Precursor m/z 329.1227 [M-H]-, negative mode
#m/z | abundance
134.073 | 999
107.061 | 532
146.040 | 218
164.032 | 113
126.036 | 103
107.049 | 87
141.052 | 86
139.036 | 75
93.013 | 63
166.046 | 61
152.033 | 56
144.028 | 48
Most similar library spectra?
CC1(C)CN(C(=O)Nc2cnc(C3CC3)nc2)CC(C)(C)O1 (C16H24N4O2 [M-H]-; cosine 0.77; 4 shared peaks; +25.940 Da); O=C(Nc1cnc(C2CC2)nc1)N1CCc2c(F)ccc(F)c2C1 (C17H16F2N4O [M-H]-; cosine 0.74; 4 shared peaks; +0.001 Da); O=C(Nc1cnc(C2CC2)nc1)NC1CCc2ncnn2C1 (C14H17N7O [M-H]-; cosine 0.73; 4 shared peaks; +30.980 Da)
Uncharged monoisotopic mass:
330.1292
Neutral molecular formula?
C17H16F2N4O
MS2 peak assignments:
146.040 C9H5FN-, 134.073 C7H8N3-, 107.061 C6H7N2-
Single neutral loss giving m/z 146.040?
C8H10FN3O
How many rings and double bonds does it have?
11
Enter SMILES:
O=C(Nc1cnc(C2CC2)nc1)N1CCc2c(F)cc(F)cc2C1
What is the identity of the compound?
N-(2-cyclopropylpyrimidin-5-yl)-5,7-difluoro-1,2,3,4-tetrahydroisoquinoline-2-carboxamide
Which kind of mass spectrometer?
Bruker timsTOF Pro 2
Energy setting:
60 eV
Collision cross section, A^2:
181.8
